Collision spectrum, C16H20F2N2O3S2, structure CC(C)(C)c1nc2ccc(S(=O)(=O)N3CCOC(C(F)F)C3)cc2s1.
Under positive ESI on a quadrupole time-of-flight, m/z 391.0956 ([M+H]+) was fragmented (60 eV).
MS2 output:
> 30 %: m/z 176.053, 191.077
5–30 %: m/z 135.014, 161.030, 175.045, 192.076, 361.050
≤ 5 %: m/z 375.065
Ion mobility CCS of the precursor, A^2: 194.3
